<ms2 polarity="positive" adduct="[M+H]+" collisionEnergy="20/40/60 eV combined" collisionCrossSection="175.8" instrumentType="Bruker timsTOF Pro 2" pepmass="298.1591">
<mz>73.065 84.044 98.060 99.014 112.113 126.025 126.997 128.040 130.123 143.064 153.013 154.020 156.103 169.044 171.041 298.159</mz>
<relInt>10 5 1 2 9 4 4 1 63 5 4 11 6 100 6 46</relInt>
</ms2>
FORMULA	C14H23N3O2S
SMILES	CC1CN(C(=O)Nc2ncc(C(C)C)s2)CC(C)(C)O1
